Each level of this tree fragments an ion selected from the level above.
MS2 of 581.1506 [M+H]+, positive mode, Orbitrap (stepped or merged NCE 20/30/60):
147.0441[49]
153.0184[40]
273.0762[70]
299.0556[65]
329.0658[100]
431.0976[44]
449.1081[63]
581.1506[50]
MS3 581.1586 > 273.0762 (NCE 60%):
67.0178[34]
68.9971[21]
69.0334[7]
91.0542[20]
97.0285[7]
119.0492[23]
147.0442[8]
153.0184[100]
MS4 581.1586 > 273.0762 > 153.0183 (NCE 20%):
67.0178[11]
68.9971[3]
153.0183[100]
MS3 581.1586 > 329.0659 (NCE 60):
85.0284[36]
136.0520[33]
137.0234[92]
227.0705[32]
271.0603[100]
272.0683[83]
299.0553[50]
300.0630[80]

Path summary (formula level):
C26H29O15+ -(C11H16O10)-> C15H13O5+ -(C8H8O)-> C7H5O4+
C26H29O15+ -(C9H16O8)-> C17H13O7+
{"formula": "C26H28O15", "class": "Phenylpropanoids and polyketides > Flavonoids > Flavonoid glycosides", "name": "2''-O-beta-D-Xylopyranosylorientin", "smiles": "C1(OC2OCC(O)C(O)C2O)C(c2c(O)cc(O)c3c(=O)cc(-c4ccc(O)c(O)c4)oc23)OC(CO)C(O)C1O"}
